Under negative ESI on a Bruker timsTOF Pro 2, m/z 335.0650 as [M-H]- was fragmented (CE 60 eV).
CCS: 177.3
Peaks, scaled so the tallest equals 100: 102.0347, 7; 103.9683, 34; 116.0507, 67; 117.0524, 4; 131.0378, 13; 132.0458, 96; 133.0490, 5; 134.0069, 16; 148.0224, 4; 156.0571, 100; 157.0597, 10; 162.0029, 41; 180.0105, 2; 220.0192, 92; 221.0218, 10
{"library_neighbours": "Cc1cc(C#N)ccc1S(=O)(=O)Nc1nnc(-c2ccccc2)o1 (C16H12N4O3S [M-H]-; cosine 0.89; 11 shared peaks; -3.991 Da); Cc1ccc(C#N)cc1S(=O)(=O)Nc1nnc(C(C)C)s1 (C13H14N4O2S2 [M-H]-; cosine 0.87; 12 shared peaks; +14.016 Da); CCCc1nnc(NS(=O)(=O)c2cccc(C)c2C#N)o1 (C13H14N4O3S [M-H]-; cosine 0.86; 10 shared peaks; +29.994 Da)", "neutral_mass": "336.0715", "formula": "C14H16N4O2S2", "precursor_ion": "C14H15N4O2S2-", "fragments": "162.0029 C8H4NOS-; 134.0069 C7H4NS-; 116.0507 C8H6N-; 102.0347 C7H4N-", "rdbe": "9", "smiles": "Cc1cc(C#N)ccc1S(=O)(=O)Nc1nnc(C(C)(C)C)s1", "name": "N-(5-tert-butyl-1,3,4-thiadiazol-2-yl)-4-cyano-2-methylbenzene-1-sulfonamide"}
